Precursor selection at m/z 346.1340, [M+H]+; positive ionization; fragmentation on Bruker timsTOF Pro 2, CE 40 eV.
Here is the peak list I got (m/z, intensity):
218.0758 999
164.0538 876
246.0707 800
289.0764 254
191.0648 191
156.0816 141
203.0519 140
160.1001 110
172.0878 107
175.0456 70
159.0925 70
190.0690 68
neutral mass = 345.1259
precursor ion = C16H20N5O2S+
fragments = 289.0764 C13H13N4O2S+; 246.0707 C12H12N3OS+; 218.0758 C11H12N3S+
formula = C16H19N5O2S
rdbe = 10
groups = amide; urea; thioether; benzene ring
smiles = O=C(NC(=O)CSc1nncn1-c1ccc(C)cc1C)NC1CC1
name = 3-cyclopropyl-1-(2-{[4-(2,4-dimethylphenyl)-4H-1,2,4-triazol-3-yl]sulfanyl}acetyl)urea
